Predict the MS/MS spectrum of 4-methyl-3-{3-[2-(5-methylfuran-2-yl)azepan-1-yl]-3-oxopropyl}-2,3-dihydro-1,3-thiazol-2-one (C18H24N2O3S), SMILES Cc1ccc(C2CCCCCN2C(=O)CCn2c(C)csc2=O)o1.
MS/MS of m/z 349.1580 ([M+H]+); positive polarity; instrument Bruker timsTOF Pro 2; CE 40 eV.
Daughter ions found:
95.0498(19) <C6H7O+>; 100.0220(11) <C4H6NS+>; 105.0705(7) <C8H9+>; 116.0169(100) <C4H6NOS+>; 121.1017(7) <C9H13+>; 128.0170(27) <C5H6NOS+>
163.1122(20) <C11H15O+>; 170.0273(93) <C7H8NO2S+>
CCS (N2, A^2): 181.8
